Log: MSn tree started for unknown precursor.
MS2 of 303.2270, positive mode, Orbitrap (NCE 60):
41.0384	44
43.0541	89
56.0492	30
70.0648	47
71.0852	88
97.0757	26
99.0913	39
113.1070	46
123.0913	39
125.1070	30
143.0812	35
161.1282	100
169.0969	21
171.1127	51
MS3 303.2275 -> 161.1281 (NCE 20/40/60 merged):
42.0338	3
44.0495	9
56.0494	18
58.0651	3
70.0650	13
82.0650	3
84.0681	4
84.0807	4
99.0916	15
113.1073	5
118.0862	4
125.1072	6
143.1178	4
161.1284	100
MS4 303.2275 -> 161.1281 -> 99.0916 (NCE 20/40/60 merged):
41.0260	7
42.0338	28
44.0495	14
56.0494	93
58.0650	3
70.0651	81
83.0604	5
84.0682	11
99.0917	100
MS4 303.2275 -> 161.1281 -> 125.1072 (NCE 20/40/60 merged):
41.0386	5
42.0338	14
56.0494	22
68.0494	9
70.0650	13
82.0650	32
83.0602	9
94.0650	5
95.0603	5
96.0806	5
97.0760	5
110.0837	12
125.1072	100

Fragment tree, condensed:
C15H31N2O4+ -(C8H14O2)-> C7H17N2O2+ -(C2H6O2)-> C5H11N2+
C15H31N2O4+ -(C8H14O2)-> C7H17N2O2+ -(H4O2)-> C7H13N2+
Which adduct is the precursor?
[M+H]+
Deduce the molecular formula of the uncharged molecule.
C15H30N2O4
Structural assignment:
CCOC(=O)N1CCN(CC(O)COC(C)(C)CC)CC1
